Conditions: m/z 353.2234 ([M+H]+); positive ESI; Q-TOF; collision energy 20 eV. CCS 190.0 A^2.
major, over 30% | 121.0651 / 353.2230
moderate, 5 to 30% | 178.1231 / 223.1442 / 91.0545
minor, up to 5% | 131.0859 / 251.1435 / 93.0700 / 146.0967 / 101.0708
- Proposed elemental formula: C22H28N2O2
- Annotate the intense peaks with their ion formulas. 223.1442 C12H19N2O2+; 178.1231 C11H16NO+; 131.0859 C10H11+; 121.0651 C8H9O+; 91.0545 C7H7+
- Identify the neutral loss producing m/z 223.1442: C10H10
- What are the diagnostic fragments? 91.0545 = benzyl/tropylium
- Which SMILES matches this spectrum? COc1ccccc1CN(C)C(C)C(=O)NC1CCCc2ccccc21
- What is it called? 2-{[(2-methoxyphenyl)methyl](methyl)amino}-N-(1,2,3,4-tetrahydronaphthalen-1-yl)propanamide
